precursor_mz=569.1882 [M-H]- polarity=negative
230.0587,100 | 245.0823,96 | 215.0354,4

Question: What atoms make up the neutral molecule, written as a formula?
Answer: C26H34O14
Question: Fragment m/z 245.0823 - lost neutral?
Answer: C12H20O10
Question: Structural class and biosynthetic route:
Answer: Polyketides > Naphthalenes
Question: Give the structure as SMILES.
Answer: COc1cc(OC2OC(COC3OC(CO)C(O)C(O)C3O)C(O)C(O)C2O)c2c(O)c(C(C)=O)c(C)cc2c1
Question: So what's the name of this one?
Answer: Torachrysone gentiobioside
Question: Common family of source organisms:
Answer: Fabaceae
Question: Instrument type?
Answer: Orbitrap ID-X
Question: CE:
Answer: NCE 60%
